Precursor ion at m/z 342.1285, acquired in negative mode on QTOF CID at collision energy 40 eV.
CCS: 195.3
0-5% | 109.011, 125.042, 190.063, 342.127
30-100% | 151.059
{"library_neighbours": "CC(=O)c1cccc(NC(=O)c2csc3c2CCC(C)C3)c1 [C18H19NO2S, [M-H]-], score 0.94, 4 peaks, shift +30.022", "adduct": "[M-H]-", "formula": "C18H21N3O2S", "fragments": "190.063 C9H8N3O2-; 151.059 C9H11S-", "smiles": "CC1CCc2sc(C(=O)Nc3ccnc(C(=O)N(C)C)c3)cc2C1"}
